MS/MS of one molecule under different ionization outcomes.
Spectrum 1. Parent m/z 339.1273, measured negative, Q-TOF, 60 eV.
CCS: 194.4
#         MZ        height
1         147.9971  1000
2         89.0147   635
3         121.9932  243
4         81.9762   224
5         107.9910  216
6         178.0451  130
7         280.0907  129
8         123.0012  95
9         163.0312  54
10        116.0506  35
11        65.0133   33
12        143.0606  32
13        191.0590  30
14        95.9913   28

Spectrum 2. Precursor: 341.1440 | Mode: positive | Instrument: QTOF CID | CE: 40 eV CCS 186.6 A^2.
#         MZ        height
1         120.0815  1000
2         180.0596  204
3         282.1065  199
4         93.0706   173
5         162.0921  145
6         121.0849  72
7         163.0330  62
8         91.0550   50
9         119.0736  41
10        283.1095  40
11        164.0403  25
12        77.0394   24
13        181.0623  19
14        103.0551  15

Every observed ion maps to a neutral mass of 340.1346 from 339.1273 as [M-H]-; 340.1367 from 341.1440 as [M+H]+.
FORMULA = C18H20N4OS
FRAGMENTS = from the [M-H]- precursor, 280.0907 C16H14N3S-; 178.0451 C8H8N3S-; 147.9971 C6H2N3S-; 143.0606 C9H7N2-; 116.0506 C8H6N-
NAME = N-({4-[({2-ethylthieno[2,3-d]pyrimidin-4-yl}amino)methyl]phenyl}methyl)acetamide
SMILES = N(Cc1ccc(CNc2nc(CC)nc3sccc23)cc1)C(C)=O
